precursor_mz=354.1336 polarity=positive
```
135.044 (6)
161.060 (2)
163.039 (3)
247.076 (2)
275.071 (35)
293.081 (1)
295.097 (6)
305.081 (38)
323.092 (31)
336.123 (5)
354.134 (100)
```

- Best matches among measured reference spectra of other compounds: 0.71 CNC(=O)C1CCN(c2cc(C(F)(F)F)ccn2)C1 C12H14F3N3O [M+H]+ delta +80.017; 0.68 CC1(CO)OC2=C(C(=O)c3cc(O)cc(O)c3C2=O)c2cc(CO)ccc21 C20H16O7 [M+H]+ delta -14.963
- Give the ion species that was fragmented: [M+H]+
- Monoisotopic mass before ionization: 353.1263
- Top-ranked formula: C20H19NO5
- Label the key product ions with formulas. 323.092 C19H15O5+, 305.081 C19H13O4+, 295.097 C18H15O4+, 275.071 C18H11O3+, 135.044 C8H7O2+
- Where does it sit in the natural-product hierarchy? Alkaloids; Tyrosine alkaloids; Isoquinoline alkaloids
- Functional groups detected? alcohol; tertiary amine; benzene ring
- Name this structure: Chelidonine
- Candidate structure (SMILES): c12ccc3c(c1OCO2)CN(C)C1c2cc4c(cc2CC(O)C31)OCO4
- Taxonomic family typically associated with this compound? Papaveraceae
- Instrument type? Orbitrap ID-X
- Which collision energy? 20% (normalized)
